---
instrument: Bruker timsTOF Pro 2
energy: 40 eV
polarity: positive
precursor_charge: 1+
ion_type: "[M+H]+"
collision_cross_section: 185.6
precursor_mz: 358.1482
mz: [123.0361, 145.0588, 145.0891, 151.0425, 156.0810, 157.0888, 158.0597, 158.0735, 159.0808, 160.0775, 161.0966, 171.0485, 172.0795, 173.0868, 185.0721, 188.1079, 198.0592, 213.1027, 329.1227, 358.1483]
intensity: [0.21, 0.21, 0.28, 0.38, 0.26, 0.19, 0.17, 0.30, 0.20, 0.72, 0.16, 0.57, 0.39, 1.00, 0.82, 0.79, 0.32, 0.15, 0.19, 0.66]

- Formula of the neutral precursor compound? C18H17F2N5O
- Give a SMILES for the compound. COc1ccc2c(c1)C1(CC1)CN(c1ccc3nnc(C(F)F)n3n1)C2
